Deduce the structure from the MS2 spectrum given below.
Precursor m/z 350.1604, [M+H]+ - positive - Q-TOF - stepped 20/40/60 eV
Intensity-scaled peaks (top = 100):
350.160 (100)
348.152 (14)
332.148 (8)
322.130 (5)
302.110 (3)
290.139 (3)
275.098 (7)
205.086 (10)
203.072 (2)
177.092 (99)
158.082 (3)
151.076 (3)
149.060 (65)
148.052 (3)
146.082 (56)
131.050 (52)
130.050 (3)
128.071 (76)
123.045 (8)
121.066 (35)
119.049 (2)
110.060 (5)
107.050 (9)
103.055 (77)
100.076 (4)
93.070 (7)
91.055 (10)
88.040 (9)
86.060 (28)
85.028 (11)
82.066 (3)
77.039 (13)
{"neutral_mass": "349.1525", "precursor_ion": "C18H24NO6+", "fragments": "177.092 C11H13O2+; 128.071 C6H10NO2+; 103.055 C8H7+", "formula": "C18H23NO6", "groups": "carboxylic acid; amide; benzene ring; morpholine", "smiles": "CCOc1cccc2c1OCC(C(=O)N1CCOC(CC(=O)O)C1)C2"}
